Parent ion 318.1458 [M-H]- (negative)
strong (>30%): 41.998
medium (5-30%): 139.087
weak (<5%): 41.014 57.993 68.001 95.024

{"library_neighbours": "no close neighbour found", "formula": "C16H21N3O4", "groups": "amide; methoxy; benzene ring", "smiles": "CCC(CC)C(=O)Nc1nonc1-c1ccc(OC)c(OC)c1", "name": "N-[4-(3,4-dimethoxyphenyl)-1,2,5-oxadiazol-3-yl]-2-ethylbutanamide", "instrument": "Orbitrap ID-X", "collision_energy": "NCE 60"}
